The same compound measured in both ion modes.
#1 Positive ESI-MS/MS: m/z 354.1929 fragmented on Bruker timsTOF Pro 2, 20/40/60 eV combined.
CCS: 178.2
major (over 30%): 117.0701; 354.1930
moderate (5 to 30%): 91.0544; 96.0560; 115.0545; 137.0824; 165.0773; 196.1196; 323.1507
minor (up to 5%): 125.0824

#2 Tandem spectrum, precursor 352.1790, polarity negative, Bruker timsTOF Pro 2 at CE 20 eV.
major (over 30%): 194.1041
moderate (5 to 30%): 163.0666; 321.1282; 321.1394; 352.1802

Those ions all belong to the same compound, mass 353.1856 from 354.1929 as [M+H]+; 353.1863 from 352.1790 as [M-H]-.
1. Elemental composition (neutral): C19H23N5O2
2. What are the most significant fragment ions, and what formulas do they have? from the [M-H]- precursor, 321.1394 C18H17N4O2-; 321.1282 C17H15N5O2-; 163.0666 C9H9NO2-
3. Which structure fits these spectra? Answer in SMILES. CNC(=O)C1Cn2c(C)nnc2CN1C(=O)CCC=Cc1ccccc1
4. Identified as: N,3-dimethyl-7-(5-phenylpent-4-enoyl)-5H,6H,7H,8H-[1,2,4]triazolo[4,3-a]pyrazine-6-carboxamide
